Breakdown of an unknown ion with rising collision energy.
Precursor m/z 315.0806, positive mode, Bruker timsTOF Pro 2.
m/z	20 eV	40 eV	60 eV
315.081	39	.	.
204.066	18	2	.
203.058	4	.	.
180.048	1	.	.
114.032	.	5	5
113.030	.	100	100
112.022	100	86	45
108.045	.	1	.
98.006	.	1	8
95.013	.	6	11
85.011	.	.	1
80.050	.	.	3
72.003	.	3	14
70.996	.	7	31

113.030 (C5H7NS+) becomes the base peak at high energy, while 112.022 (C5H6NS+) holds that role at low energy.
Q: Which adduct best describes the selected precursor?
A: [M+H]+
Q: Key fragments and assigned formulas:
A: 204.066 C11H10NO3+, 113.030 C5H7NS+, 112.022 C5H6NS+, 95.013 C5H3O2+
Q: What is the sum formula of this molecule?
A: C16H14N2O3S
Q: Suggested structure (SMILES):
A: Cc1ncc(COc2ccc(NC(=O)c3ccco3)cc2)s1
